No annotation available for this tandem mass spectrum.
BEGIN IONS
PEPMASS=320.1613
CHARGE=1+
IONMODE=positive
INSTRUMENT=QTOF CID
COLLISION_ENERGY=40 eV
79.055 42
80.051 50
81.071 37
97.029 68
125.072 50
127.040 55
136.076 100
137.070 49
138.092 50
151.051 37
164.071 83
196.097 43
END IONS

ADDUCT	[M+H]+
PRECURSOR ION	C16H22N3O4+
FORMULA	C16H21N3O4
SMILES	COCC(=O)N1C2CCC1C(C(=O)Nc1ccc(OC)nc1)C2
